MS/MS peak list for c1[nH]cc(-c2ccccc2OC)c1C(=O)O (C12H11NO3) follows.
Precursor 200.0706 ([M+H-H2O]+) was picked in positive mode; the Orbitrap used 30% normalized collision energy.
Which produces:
strong (>30%): 185.047
medium (5-30%): 200.071 172.076 144.081
weak (<5%): 145.065 155.049 54.034
